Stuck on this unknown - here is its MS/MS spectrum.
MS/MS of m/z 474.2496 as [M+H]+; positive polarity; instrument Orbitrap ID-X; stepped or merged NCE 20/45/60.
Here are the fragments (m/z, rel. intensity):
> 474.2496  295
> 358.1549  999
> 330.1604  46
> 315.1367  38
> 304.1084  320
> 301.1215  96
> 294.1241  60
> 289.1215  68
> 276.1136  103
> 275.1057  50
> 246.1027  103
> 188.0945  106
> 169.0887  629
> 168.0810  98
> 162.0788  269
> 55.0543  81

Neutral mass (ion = [M+H]+): 474.2496 - 1.0073 = 473.2423 Da.
There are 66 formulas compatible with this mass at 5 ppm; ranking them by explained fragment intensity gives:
C27H31N5O3 -0.8 ppm, 100%
C22H32ClN9O +1.0 ppm, 91%
C21H32N9O2P +1.4 ppm, 88%
C27H31N5O3 accounts for the largest share of fragment intensity and is selected (-0.8 ppm, RDBE 15).
Major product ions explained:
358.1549 C22H20N3O2+, loss of C5H12N2O
330.1604 C21H20N3O+, loss of C6H12N2O2
304.1084 C18H14N3O2+, loss of C9H18N2O
276.1136 C17H14N3O+, loss of C10H18N2O2
246.1027 C16H12N3+, loss of C11H20N2O3
169.0887 C12H11N+, loss of C15H21N4O3
168.0810 C12H10N+, loss of C15H22N4O3
162.0788 C9H10N2O+, loss of C18H22N3O2
55.0543 C4H7+, loss of C23H25N5O3
Solution: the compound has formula C27H31N5O3 and SMILES COc1cc(C(=O)N2CCC(O)C(N)C2)cc2nc(-c3cc4ccccc4n3CC3CC3)n(C)c12.
